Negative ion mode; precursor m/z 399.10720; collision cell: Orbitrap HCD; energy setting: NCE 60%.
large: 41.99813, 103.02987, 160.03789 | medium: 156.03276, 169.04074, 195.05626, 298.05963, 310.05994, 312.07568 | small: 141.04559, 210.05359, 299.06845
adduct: [M-H]-
formula: C20H15F3N4O2
smiles: CC(=O)C1=C(C)N(c2cccc(C(F)(F)F)c2)C(=O)NC1c1ccc(C#N)nc1
